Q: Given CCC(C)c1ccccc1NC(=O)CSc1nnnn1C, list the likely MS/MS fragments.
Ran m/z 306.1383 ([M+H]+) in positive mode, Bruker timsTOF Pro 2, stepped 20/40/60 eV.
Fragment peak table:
pico m/z 147.105, int. 1.00 [C10H13N+]
pico m/z 132.081, int. 0.94 [C9H10N+]
pico m/z 166.033, int. 0.65 [C8H8NOS+]
pico m/z 157.018, int. 0.38 [C4H5N4OS+]
pico m/z 124.022, int. 0.36
pico m/z 132.045, int. 0.24 [C8H6NO+]
pico m/z 117.058, int. 0.19 [C8H7N+]
pico m/z 148.022, int. 0.19 [C8H6NS+]
pico m/z 306.138, int. 0.17 [C14H20N5OS+]
pico m/z 138.038, int. 0.14 [C7H8NS+]
pico m/z 106.065, int. 0.13 [C7H8N+]
pico m/z 180.085, int. 0.13 [C10H14NS+]
pico m/z 146.097, int. 0.13 [C10H12N+]
pico m/z 134.060, int. 0.11 [C8H8NO+]
pico m/z 222.095, int. 0.11 [C12H16NOS+]
pico m/z 250.076, int. 0.11 [C10H12N5OS+]
pico m/z 131.073, int. 0.10 [C9H9N+]
pico m/z 104.050, int. 0.09 [C7H6N+]
pico m/z 93.057, int. 0.09 [C6H7N+]
pico m/z 94.065, int. 0.09 [C6H8N+]
Ion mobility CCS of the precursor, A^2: 170.8
